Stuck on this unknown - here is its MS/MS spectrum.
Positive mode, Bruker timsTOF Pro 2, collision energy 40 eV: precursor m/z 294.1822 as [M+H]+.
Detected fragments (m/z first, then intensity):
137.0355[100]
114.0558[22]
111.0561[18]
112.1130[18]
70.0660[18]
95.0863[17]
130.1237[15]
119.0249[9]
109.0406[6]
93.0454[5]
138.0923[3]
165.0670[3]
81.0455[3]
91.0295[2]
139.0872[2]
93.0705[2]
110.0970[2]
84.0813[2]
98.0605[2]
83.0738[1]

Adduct [M+H]+ -> M = 294.1822 - 1.0073 = 293.1749 Da
Mass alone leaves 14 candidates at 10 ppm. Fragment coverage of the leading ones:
C8H23N9OS +1.0 ppm, 41%
C15H23N3O3 +3.3 ppm, 100%
C9H24N7O2P +6.9 ppm, 50%
C8H20FN9O2 +8.6 ppm, 50%
Selected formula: C15H23N3O3 (error +3.3 ppm, RDBE 6).
Annotated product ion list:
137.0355 C6H5N2O2+, loss of C9H19NO
130.1237 C7H16NO+, loss of C8H8N2O2
119.0249 C6H3N2O+, loss of C9H21NO2
114.0558 C5H8NO2+, loss of C10H16N2O
112.1130 C7H14N+, loss of C8H10N2O3
111.0561 C5H7N2O+, loss of C10H17NO2
109.0406 C5H5N2O+, loss of C10H19NO2
95.0863 C7H11+, loss of C8H13N3O3
70.0660 C4H8N+, loss of C11H16N2O3; pyrrolinium (proline/pyrrolidine immonium)
The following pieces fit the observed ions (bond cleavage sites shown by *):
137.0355 *Oc1ncccc1NC(*)=O
130.1237 *N1CCCC1CC(C)O
119.0249 *C(=O)Nc1cccnc1*
112.1130 *C(C)CC1CCCN1*
Formula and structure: C15H23N3O3; CCOc1ncccc1NC(=O)N1CCCC1CC(C)O
